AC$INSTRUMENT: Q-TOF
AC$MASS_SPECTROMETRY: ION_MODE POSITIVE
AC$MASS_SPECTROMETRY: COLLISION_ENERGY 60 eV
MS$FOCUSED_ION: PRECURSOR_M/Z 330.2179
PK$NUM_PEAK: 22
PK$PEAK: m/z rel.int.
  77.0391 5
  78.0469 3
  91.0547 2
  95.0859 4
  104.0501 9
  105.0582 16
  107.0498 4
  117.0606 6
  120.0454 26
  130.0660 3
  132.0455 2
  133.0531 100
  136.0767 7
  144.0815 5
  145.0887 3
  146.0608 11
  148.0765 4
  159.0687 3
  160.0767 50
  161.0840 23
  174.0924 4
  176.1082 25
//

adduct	[M+H]+
formula	C19H27N3O2
smiles	COc1ccccc1N1CCC(NC(=O)NCC2CC=CCC2)C1
name	1-[(cyclohex-3-en-1-yl)methyl]-3-[1-(2-methoxyphenyl)pyrrolidin-3-yl]urea
